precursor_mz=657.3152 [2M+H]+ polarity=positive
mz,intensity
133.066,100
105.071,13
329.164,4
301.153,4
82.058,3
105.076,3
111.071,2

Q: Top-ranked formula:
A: C17H20N4O3
Q: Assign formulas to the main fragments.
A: 133.066 C9H9O+, 105.071 C8H9+
Q: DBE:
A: 10
Q: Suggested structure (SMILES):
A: Cc1cc(C)cc(C(=O)NC2CC(C(=O)O)CC2n2ccnn2)c1
Q: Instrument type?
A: Bruker timsTOF Pro 2
Q: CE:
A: 60 eV
Q: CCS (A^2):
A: 249.6
